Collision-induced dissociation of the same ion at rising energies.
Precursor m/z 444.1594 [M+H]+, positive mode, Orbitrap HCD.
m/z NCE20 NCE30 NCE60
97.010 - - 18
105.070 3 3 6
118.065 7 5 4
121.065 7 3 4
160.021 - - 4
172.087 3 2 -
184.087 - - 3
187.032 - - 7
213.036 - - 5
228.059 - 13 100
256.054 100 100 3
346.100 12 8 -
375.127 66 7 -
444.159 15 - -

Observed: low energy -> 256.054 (C13H10N3OS+) base peak; high energy -> 228.059 (C12H10N3S+) base peak.
fragments: 375.127 C21H19N4OS+, 346.100 C20H16N3OS+, 256.054 C13H10N3OS+, 228.059 C12H10N3S+
formula: C23H21N7OS
smiles: Cc1nn(C)c2nc(-c3cccs3)cc(C(=O)NCc3ccccc3Cn3cncn3)c12
